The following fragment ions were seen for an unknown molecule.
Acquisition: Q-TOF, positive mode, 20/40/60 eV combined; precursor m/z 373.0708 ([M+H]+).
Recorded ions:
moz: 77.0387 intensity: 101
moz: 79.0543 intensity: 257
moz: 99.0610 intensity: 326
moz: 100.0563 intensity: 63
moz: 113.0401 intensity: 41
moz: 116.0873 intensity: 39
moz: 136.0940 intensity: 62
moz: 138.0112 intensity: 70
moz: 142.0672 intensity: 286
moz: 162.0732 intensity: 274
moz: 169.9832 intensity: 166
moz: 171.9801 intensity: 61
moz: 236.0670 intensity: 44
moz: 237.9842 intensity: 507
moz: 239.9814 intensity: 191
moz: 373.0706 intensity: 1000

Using [M+H]+, the arithmetic 373.0708 - 1.0073 gives 372.0635 Da for M.
174 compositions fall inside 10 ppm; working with C15H15ClF2N4OS (+3.2 ppm; RDBE 9).
Subformula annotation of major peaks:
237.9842 C9H5ClN3OS+, loss of C6H11F2N
162.0732 C7H10F2NO+, loss of C8H6ClN3S
142.0672 C7H9FNO+, loss of C8H7ClFN3S
100.0563 C5H7FN+, loss of C10H9ClFN3OS
99.0610 C6H8F+, loss of C9H8ClFN4OS
79.0543 C6H7+, loss of C9H9ClF2N4OS
77.0387 C6H5+, loss of C9H11ClF2N4OS; phenyl
Fragment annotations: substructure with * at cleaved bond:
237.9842 *C(=O)Nc1nc(-c2ccccc2Cl)ns1
162.0732 *C(=O)N1CCCC(F)(F)CC1
79.0543 *c1ccccc1*
77.0387 *c1ccccc1*
The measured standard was N-[3-(2-chlorophenyl)-1,2,4-thiadiazol-5-yl]-4,4-difluoroazepane-1-carboxamide (C15H15ClF2N4OS), SMILES O=C(Nc1nc(-c2ccccc2Cl)ns1)N1CCCC(F)(F)CC1.
